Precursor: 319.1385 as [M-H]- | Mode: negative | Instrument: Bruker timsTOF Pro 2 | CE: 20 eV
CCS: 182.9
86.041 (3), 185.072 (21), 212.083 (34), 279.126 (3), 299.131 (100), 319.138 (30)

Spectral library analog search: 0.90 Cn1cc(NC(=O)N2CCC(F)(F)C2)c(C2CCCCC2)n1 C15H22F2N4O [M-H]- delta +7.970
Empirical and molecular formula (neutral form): C16H18F2N4O
Precursor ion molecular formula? C16H17F2N4O-
What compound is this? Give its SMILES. C1N(C(=O)Nc2cnn(-c3ccc(C)cc3C)c2)CCC1(F)F
